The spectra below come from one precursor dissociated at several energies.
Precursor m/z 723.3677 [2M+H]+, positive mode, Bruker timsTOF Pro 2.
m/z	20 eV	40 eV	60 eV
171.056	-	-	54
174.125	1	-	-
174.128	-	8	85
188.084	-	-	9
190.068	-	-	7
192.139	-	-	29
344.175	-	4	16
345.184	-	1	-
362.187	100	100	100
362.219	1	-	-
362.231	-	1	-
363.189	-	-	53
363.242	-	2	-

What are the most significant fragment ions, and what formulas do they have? 362.187 C22H24N3O2+, 344.175 C22H22N3O+, 192.139 C12H18NO+, 174.128 C12H16N+, 171.056 C10H7N2O+
MolecularFormula: C22H23N3O2
Structure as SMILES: O=C(c1c[nH]c(-c2ccccc2)n1)N1CCCC(CO)(c2ccccc2)C1
